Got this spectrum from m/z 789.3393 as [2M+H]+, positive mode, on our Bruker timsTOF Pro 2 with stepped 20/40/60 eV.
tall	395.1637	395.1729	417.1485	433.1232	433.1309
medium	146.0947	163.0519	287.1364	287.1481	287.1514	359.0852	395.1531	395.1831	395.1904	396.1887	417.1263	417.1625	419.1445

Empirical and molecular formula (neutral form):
C21H22N4O4
Putative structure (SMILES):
CN(C(=O)CCc1nc(-c2ccco2)no1)C1CCCN(c2ccccc2)C1=O
